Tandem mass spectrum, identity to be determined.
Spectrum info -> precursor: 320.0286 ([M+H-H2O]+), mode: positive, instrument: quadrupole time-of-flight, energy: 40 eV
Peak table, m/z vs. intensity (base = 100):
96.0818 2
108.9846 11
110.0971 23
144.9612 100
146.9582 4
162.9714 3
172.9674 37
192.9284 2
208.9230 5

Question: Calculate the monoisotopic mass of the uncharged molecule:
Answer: 337.0306
Question: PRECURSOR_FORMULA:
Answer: C13H16Cl2NO2S+
Question: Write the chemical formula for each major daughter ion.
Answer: 208.9230 C6H3Cl2O2S+, 144.9612 C6H3Cl2+, 110.0971 C7H12N+, 108.9846 C6H2Cl+
Question: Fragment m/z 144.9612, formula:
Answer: C6H3Cl2+
Question: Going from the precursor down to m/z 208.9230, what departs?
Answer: C7H13N
Question: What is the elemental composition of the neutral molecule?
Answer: C13H17Cl2NO3S
Question: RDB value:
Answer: 5
Question: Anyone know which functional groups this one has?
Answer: alcohol, sulfonamide, benzene ring, pyrrolidine, aryl chloride
Question: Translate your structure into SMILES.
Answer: CC(C)(O)C1CCCN1S(=O)(=O)c1ccc(Cl)c(Cl)c1
Question: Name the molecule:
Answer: 2-[1-(3,4-dichlorobenzenesulfonyl)pyrrolidin-2-yl]propan-2-ol
